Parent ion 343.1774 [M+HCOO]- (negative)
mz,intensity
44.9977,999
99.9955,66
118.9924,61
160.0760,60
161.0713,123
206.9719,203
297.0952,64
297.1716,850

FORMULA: C17H22N4O
PRECURSOR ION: C18H23N4O3-
SMILES: CC(=O)Nc1cccc(C(C)NCc2cnc3n2CCC3)c1
INSTRUMENT: Orbitrap ID-X
COLLISION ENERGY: merged NCE 15/20/60
